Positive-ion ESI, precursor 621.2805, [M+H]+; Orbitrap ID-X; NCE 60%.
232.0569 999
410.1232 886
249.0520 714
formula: C33H35F3N6O3
smiles: CC(C)CCNC(=O)c1ccc2c(c1)nc(Nc1n[nH]c3ccc(-c4ccccc4OC(F)(F)F)cc13)n2C1CCC(O)CC1
name: IRAK inhibitor 4
